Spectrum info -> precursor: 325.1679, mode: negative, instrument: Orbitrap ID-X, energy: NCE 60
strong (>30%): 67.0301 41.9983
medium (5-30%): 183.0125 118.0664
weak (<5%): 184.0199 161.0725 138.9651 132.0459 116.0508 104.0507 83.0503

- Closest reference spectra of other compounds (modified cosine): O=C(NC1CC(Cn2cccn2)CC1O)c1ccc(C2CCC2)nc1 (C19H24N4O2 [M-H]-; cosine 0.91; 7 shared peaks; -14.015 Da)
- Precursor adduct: [M-H]-
- Elemental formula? C18H22N4O2
- Key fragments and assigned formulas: 118.0664 C8H8N-, 67.0301 C3H3N2-, 41.9983 CNO-
- Substructure-indicative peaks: 41.9983 = cyanate
- What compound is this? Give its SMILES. O=C(NC1CC(Cn2cccn2)CC1O)c1ccnc2c1CCC2
